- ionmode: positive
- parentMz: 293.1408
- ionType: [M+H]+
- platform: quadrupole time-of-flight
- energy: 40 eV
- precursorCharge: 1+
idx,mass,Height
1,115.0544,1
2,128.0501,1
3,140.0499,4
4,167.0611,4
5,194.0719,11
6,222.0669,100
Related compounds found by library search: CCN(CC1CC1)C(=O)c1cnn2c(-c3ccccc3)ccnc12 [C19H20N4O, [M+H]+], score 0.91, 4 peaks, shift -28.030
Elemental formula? C17H16N4O
Which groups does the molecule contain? amide, benzene ring, pyrazole, pyrimidine
Which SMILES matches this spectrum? CN(C(=O)c1cnn2c(-c3ccccc3)ccnc12)C1CC1
